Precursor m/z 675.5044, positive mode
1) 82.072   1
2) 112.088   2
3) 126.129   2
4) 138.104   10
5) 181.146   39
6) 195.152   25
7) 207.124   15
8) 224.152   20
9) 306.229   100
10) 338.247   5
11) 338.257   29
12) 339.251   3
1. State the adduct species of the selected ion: [2M+H]+
2. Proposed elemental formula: C17H31N5O2
3. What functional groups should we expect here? methoxy; urea
4. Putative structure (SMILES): CCC(CC)(CNC(=O)N1CCn2c(C(C)C)nnc2C1C)OC
5. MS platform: Bruker timsTOF Pro 2
6. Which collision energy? 60 eV
7. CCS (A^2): 270.1
